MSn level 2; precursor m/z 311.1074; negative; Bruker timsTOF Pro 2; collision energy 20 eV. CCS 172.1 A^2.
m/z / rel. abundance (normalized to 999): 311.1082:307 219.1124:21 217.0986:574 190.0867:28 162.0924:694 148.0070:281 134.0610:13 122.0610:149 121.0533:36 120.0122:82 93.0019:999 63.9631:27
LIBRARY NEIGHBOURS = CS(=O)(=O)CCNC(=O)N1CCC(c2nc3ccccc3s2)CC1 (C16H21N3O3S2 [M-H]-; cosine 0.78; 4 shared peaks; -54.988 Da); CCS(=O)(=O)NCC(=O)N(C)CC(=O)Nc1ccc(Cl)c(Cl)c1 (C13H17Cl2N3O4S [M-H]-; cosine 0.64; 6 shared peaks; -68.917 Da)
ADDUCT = [M-H]-
FORMULA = C14H20N2O4S
PRECURSOR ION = C14H19N2O4S-
GROUPS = amide; sulfonamide; benzene ring
SMILES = CCS(=O)(=O)NCC(=O)N1CC(C)Oc2cc(C)ccc21
